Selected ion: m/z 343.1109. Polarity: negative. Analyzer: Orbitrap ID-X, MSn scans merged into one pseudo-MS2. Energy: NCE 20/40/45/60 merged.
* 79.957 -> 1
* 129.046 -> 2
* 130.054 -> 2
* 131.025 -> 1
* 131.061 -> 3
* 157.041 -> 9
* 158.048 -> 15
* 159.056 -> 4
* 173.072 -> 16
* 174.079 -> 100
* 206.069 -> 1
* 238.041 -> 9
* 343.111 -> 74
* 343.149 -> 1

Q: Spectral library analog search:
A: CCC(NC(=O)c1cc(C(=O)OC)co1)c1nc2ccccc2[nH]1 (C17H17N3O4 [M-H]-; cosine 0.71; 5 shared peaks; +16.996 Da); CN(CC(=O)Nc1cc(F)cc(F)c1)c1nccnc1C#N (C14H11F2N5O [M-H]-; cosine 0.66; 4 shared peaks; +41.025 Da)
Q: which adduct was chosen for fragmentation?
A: [M-H]-
Q: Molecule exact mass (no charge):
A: 344.1195
Q: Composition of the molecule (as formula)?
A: C18H20N2O3S
Q: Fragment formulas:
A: 174.079 C10H10N2O-, 173.072 C10H9N2O-, 158.048 C9H6N2O-
Q: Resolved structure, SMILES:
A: c1ccc(CS(=O)(=O)Nc2ccc3c(c2)CCC(=O)N3C)cc1C
